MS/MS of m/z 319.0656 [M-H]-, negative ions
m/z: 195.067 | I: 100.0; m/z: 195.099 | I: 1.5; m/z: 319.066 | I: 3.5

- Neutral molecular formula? C17H12N4OS
- Assigned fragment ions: 195.067 C11H7N4-
- Annotated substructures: phenol, benzene ring
- Structure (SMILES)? Oc1ccc(Sc2ccc3nnc(-c4ccccc4)n3n2)cc1
- Instrument: Orbitrap ID-X
- Which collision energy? NCE 20%
